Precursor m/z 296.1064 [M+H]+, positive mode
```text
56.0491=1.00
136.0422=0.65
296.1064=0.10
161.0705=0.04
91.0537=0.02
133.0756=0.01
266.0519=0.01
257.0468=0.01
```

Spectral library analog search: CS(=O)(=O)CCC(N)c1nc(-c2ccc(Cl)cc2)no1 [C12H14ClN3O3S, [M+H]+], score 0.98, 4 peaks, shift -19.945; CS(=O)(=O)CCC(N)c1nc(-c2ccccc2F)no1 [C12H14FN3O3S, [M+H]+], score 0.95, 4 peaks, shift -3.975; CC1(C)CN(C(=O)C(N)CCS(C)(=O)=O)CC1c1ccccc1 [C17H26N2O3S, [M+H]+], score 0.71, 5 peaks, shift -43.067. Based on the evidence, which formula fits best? C13H17N3O3S. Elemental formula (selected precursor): C13H18N3O3S+. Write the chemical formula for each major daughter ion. 161.0705 C9H9N2O+, 136.0422 C4H10NO2S+, 56.0491 C3H6N+. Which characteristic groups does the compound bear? sulfone, primary amine, benzene ring. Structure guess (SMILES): CS(=O)(=O)CCC(N)c1nc(Cc2ccccc2)no1. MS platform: Orbitrap ID-X. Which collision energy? 15% (normalized).
